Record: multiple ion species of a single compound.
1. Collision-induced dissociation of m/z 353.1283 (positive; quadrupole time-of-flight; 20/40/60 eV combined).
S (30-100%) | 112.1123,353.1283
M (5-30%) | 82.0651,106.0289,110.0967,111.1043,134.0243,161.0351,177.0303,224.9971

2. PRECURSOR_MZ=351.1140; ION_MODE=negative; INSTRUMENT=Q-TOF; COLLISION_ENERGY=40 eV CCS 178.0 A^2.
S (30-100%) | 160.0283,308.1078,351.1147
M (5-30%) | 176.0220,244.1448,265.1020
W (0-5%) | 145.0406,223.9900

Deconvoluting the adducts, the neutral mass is 352.1210 from 353.1283 as [M+H]+; 352.1213 from 351.1140 as [M-H]-.
What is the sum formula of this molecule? C15H20N4O4S. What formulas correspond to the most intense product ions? from the [M-H]- precursor, 308.1078 C14H18N3O3S-; 160.0283 C8H4N2O2-. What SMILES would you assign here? O=c1[nH]c(=O)c2cc(S(=O)(=O)NCCC3CCCNC3)ccc2[nH]1. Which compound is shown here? 2,4-dioxo-N-[2-(piperidin-3-yl)ethyl]-1,2,3,4-tetrahydroquinazoline-6-sulfonamide.
